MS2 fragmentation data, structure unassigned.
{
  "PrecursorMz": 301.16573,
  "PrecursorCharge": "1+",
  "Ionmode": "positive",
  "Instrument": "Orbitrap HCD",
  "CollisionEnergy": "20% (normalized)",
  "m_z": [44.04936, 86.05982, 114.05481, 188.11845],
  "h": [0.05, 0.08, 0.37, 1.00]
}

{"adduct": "[M+H]+", "neutral_mass": "300.1586", "fragments": "188.11845 C11H14N3+, 114.05481 C5H8NO2+, 86.05982 C4H8NO+, 44.04936 C2H6N+", "formula": "C16H20N4O2", "rdbe": "9", "groups": "amide; benzene ring; imidazole", "smiles": "CC(=O)N(C)CC(=O)N1CCCc2c1ccc1c2ncn1C"}
